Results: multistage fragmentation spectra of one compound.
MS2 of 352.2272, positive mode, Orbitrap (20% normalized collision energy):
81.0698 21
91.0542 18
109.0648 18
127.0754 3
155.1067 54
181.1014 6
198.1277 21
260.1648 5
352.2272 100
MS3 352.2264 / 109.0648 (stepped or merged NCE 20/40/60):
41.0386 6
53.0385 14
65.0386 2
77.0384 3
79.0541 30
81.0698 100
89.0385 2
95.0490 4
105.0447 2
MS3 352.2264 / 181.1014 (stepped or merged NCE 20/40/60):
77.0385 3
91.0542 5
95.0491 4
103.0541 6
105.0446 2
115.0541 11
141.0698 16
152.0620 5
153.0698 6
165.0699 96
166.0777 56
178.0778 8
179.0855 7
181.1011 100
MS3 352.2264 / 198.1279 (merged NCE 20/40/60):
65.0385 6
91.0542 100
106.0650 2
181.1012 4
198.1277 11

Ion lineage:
C23H30NO2+, minus C16H21NO gives C7H9O+
C23H30NO2+, minus C9H17NO2 gives C14H13+
C23H30NO2+, minus C9H14O2 gives C14H16N+
1. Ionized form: [M+H]+
2. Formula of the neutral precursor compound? C23H29NO2
3. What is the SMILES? CCOC(=O)C1CCC(N(Cc2ccccc2)Cc2ccccc2)CC1
